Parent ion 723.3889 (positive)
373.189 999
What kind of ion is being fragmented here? [2M+Na]+. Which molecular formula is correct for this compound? C22H26N2O2. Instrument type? Bruker timsTOF Pro 2. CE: 40 eV. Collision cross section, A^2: 268.0.
